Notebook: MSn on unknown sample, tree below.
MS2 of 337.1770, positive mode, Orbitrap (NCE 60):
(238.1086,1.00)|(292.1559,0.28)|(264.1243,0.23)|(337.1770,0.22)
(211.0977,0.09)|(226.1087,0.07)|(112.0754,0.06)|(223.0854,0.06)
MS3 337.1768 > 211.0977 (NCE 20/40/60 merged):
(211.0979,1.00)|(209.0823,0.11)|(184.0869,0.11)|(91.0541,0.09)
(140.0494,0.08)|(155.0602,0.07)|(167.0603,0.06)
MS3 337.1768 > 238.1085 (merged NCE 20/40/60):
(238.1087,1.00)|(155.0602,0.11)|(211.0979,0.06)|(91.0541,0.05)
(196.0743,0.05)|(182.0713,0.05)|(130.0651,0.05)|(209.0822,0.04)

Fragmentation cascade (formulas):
C18H21N6O+ -(C6H10N2O)-> C12H11N4+
C18H21N6O+ -(C5H9NO)-> C13H12N5+
adduct	[M+H]+
formula	C18H20N6O
smiles	c1ccc(C)c(-n2ncc3c(N4CCC(C(N)=O)CC4)ncnc32)c1
